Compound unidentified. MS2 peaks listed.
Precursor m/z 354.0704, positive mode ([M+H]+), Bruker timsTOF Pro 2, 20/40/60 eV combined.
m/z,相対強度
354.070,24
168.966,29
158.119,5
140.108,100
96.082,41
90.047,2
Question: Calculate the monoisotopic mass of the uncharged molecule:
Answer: 353.0627
Question: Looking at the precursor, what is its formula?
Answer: C16H21BrNO3+
Question: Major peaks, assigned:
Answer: 168.966 C7H6Br+; 158.119 C8H16NO2+; 140.108 C8H14NO+; 96.082 C6H10N+
Question: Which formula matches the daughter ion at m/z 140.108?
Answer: C8H14NO+
Question: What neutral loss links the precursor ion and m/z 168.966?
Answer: C9H15NO3
Question: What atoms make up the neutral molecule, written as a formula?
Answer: C16H20BrNO3
Question: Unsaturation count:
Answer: 7
Question: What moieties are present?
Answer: carboxylic acid; amide; benzene ring; piperidine; aryl bromide
Question: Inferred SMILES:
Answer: O=C(O)CCC1CCCN(C(=O)Cc2cccc(Br)c2)C1
